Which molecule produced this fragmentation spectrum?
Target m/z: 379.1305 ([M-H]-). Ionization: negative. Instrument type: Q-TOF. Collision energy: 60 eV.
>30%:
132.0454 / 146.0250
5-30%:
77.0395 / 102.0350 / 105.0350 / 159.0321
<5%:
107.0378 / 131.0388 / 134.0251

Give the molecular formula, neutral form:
C21H20N2O5
Structure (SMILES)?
C(Oc1cccc(NC(=O)CN2C(=O)c3ccccc3C2=O)c1)C1CCCO1
Best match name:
2-(1,3-dioxo-2,3-dihydro-1H-isoindol-2-yl)-N-{3-[(oxolan-2-yl)methoxy]phenyl}acetamide
